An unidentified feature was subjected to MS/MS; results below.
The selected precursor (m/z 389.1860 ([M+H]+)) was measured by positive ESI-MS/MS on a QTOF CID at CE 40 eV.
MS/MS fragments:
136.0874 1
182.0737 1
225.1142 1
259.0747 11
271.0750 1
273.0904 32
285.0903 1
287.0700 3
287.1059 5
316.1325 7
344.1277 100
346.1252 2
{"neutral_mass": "388.1778", "precursor_ion": "C19H26ClN6O+", "fragments": "344.1277 C17H19ClN5O+; 316.1325 C16H19ClN5+; 287.1059 C15H16ClN4+; 273.0904 C14H14ClN4+; 259.0747 C13H12ClN4+", "neutral_losses": "C2H7N (dimethylamine or ethylamine) to 344.1277", "formula": "C19H25ClN6O", "rdbe": "10", "groups": "lactam, tertiary amine, benzene ring, piperazine, pyrimidine, aryl chloride", "smiles": "N(CC(c1ccc(Cl)cc1)N(C)C)c1cc(N2CCN(C)C(=O)C2)ncn1", "name": "4-(6-{[2-(4-chlorophenyl)-2-(dimethylamino)ethyl]amino}pyrimidin-4-yl)-1-methylpiperazin-2-one"}
